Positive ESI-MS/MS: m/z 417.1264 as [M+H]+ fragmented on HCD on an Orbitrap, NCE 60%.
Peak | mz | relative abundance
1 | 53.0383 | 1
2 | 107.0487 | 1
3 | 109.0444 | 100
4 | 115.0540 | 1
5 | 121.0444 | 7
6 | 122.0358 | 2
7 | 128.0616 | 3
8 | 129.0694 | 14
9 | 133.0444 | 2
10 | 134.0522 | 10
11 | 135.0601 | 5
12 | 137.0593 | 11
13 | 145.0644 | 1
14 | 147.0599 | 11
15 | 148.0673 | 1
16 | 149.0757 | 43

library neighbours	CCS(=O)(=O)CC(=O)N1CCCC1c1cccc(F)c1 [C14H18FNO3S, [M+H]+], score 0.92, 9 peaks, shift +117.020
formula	C21H21FN2O4S
precursor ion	C21H22FN2O4S+
smiles	COc1cc(Cc2noc(C3(Cc4ccccc4F)CC3)n2)ccc1S(C)(=O)=O
